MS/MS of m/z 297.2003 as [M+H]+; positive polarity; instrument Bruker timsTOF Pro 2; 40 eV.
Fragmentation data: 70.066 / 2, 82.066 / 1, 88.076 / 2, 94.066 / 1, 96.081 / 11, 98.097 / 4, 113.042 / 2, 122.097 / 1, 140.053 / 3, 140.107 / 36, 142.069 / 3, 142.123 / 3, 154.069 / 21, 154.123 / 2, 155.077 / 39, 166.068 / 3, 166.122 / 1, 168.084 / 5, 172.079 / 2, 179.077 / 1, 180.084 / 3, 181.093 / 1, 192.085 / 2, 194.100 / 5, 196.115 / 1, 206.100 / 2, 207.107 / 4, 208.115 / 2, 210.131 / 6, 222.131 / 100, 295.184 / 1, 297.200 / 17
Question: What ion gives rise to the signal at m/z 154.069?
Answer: C8H12NS+
Question: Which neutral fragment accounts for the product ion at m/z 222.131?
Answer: C3H9NO
Question: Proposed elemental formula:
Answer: C16H28N2OS
Question: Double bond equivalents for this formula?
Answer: 4
Question: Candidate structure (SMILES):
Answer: CC(C)(C)c1csc(CC2CCN(CCCO)CC2)n1
